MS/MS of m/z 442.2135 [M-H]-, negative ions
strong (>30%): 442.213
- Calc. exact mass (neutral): 443.2209
- Which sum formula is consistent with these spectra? C27H29N3O3
- Instrument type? Orbitrap ID-X
- Which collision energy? NCE 20
